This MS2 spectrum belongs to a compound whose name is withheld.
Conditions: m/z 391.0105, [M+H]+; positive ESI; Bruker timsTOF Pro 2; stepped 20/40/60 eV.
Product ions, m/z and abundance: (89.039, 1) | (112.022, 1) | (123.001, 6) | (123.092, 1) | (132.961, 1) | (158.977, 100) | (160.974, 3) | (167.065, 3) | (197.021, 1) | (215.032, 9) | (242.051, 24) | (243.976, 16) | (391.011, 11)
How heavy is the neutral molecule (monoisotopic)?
390.0030
Annotated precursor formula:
C15H17Cl2N2O2S2+
What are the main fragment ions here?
243.976 C10H8Cl2NS+; 123.001 C5H3N2S+
How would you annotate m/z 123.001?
C5H3N2S+
Loss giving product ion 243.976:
C5H9NO2S
Based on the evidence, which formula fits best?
C15H16Cl2N2O2S2
Degrees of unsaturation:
8
Notes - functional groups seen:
sulfonamide, benzene ring, piperidine, thiazole, aryl chloride
Structure, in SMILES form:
O=S(=O)(Cc1ccc(Cl)c(Cl)c1)N1CCCCC1c1nccs1
